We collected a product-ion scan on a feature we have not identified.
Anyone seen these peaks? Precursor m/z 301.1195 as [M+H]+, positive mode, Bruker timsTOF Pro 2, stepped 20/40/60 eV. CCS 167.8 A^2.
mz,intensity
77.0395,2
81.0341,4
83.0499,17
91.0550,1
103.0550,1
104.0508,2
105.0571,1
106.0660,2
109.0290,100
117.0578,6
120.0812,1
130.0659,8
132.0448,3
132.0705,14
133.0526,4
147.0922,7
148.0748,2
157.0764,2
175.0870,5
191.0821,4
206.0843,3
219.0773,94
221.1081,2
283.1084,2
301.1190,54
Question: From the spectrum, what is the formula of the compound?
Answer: C16H16N2O4
Question: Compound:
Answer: 3-methyl-N-[2-methyl-3-(2-oxo-1,3-oxazolidin-3-yl)phenyl]furan-2-carboxamide
Question: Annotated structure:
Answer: c1cc(C)c(C(=O)Nc2cccc(N3CCOC3=O)c2C)o1
